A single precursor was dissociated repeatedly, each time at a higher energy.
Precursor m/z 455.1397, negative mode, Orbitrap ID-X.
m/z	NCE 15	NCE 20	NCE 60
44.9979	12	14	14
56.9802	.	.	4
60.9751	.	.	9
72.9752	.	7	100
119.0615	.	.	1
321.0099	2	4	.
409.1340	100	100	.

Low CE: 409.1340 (C21H21N4O3S-) most intense. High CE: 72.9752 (C2HOS-) most intense.
adduct: [M+HCOO]-
fragments: 409.1340 C21H21N4O3S-, 72.9752 C2HOS-
formula: C21H22N4O3S
smiles: O=C(Nc1cccc(C(=O)N2CCN(c3ccccn3)CC2)c1)C1=CSCCO1
name: N-{3-[4-(PYRIDIN-2-YL)PIPERAZINE-1-CARBONYL]PHENYL}-5,6-DIHYDRO-1,4-OXATHIINE-2-CARBOXAMIDE
